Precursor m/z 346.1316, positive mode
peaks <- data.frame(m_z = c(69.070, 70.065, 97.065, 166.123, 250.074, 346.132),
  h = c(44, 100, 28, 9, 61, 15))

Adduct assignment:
[M+H]+
Exact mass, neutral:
345.1244
State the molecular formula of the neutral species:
C18H20ClN3O2
Best-matching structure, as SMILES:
O=C(C1CCCC1)N1CCCC1c1nc(-c2cccc(Cl)c2)no1
Name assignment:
3-(3-CHLOROPHENYL)-5-(1-CYCLOPENTANECARBONYLPYRROLIDIN-2-YL)-1,2,4-OXADIAZOLE
Which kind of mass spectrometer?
Orbitrap ID-X
Collision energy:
NCE 20%
